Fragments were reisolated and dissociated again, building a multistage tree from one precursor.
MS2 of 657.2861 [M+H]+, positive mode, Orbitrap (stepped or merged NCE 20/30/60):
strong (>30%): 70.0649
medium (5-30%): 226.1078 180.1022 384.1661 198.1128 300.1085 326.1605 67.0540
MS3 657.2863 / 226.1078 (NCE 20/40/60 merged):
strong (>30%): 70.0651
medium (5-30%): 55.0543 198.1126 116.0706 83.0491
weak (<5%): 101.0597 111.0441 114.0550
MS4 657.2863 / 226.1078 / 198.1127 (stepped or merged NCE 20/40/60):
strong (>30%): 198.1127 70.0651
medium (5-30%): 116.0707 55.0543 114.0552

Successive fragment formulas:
C30H45N2O14+, minus C19H29NO10 gives C11H16NO4+, minus CO gives C10H16NO3+
{"formula": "C30H44N2O14", "name": "amyloid P-IN-1", "smiles": "O=C(OCOC(=O)C1CCCN1C(=O)CCCCC(=O)N1CCCC1C(=O)OCOC(=O)OC1CCOCC1)OC1CCOCC1"}
